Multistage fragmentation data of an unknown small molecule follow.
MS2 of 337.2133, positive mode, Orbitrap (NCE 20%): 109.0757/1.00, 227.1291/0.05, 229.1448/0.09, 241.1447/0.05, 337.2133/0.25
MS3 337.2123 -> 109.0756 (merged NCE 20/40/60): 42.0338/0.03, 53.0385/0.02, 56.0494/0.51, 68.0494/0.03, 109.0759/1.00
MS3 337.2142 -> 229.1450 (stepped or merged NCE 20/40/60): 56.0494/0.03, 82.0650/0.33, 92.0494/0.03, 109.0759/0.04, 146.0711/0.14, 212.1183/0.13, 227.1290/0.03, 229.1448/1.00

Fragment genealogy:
C19H25N6+ -(C13H16N4)-> C6H9N2+
C19H25N6+ -(C6H8N2)-> C13H17N4+
Adduct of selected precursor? [M+H]+. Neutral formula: C19H24N6. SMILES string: Cc1c(CN2CCC(c3nncn3-c3ccccc3)CC2)cnn1C. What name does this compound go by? 1-[(1,5-dimethyl-1H-pyrazol-4-yl)methyl]-4-(4-phenyl-4H-1,2,4-triazol-3-yl)piperidine.
